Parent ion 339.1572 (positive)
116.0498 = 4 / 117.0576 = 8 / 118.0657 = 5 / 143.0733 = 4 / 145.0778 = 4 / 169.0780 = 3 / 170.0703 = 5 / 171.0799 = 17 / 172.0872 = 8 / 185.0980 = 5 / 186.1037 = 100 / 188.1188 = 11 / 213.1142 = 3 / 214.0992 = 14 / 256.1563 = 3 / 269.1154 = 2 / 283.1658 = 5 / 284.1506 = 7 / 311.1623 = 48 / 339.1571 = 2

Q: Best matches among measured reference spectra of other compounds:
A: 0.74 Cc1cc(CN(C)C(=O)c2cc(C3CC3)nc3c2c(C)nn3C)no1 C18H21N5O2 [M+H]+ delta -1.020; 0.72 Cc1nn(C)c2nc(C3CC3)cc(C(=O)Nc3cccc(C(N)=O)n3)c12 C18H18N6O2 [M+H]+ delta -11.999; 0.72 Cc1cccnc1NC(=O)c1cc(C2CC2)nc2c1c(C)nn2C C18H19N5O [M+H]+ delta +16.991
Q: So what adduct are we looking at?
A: [M+H]+
Q: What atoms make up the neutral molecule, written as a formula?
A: C17H18N6O2
Q: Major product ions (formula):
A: 311.1623 C16H19N6O+; 214.0992 C12H12N3O+; 186.1037 C11H12N3+
Q: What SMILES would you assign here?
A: c1(C2CC2)cc(C(=O)Nc2nccn(C)c2=O)c2c(C)nn(C)c2n1
Q: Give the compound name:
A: 6-cyclopropyl-1,3-dimethyl-N-(4-methyl-3-oxo-3,4-dihydropyrazin-2-yl)-1H-pyrazolo[3,4-b]pyridine-4-carboxamide
Q: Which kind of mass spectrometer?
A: Bruker timsTOF Pro 2
Q: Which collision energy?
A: 40 eV
Q: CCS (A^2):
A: 183.8
